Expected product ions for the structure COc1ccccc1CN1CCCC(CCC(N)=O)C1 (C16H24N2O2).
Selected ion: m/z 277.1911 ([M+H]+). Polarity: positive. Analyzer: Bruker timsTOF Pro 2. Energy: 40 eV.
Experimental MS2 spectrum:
65.0389 2
77.0390 3
91.0550 100
93.0706 12
121.0657 50
CCS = 162.3
